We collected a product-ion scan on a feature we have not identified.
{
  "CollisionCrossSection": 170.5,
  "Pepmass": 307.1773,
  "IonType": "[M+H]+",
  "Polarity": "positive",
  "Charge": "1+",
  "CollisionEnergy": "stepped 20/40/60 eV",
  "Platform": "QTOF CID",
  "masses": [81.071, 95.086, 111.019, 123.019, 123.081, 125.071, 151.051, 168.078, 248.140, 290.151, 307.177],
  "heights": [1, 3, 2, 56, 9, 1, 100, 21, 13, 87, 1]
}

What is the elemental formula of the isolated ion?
C15H23N4O3+
Chemical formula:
C15H22N4O3
Please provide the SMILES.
NC(=O)CC1(NC(=O)c2cnn3c2OCCC3)CCCCC1
